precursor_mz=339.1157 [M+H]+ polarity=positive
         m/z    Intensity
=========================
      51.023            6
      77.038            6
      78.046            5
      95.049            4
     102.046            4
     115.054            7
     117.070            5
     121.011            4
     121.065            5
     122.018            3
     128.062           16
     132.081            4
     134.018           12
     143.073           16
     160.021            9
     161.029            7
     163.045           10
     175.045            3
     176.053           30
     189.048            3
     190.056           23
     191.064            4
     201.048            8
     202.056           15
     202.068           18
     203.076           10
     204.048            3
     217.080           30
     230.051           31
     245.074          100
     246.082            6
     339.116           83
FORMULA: C19H18N2O2S
FRAGMENTS: 245.074 C13H13N2OS+, 230.051 C12H10N2OS+, 217.080 C12H13N2S+, 190.056 C10H10N2S+, 176.053 C10H10NS+
DIAGNOSTIC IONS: 77.038 = phenyl
SMILES: Cc1nc(-c2ccc(NC(=O)C(C)Oc3ccccc3)cc2)cs1
NAME: N-[4-(2-methyl-1,3-thiazol-4-yl)phenyl]-2-phenoxypropanamide
INSTRUMENT: Orbitrap ID-X, MSn scans merged into one pseudo-MS2
COLLISION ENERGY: merged NCE 20/40/45/60
